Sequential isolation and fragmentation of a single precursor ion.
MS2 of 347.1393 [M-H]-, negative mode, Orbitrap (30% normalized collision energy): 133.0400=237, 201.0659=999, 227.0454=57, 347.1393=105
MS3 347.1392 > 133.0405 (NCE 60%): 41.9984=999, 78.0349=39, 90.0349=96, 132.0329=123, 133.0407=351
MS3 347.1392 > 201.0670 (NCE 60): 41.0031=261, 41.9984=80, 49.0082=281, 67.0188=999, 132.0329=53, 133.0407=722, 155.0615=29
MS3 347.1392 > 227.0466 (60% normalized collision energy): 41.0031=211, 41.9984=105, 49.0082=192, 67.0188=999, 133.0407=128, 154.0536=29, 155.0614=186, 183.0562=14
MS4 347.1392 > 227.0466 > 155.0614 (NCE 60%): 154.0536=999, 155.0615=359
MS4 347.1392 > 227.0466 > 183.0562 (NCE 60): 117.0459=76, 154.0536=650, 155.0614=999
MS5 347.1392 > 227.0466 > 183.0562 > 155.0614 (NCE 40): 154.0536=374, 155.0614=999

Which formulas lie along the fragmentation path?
C21H19N2O3- -(C14H14O2)-> C7H5N2O-
C21H19N2O3- -(C10H10O)-> C11H9N2O2-
C21H19N2O3- -(C9H12)-> C12H7N2O3- -(C2O3)-> C10H7N2-
C21H19N2O3- -(C9H12)-> C12H7N2O3- -(CO2)-> C11H7N2O- -(CO)-> C10H7N2-
- Which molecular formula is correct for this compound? C21H20N2O3
- Proposed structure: c1cccc(C(CC)C(=O)Nc2ccccc2NC(=O)c2ccco2)c1
